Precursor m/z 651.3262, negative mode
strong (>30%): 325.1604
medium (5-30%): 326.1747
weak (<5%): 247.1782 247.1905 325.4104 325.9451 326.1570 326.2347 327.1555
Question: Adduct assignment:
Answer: [2M-H]-
Question: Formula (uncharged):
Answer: C16H26N2O3S
Question: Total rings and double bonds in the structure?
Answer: 5
Question: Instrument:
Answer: Bruker timsTOF Pro 2
Question: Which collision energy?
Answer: 40 eV
Question: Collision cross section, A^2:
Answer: 247.7
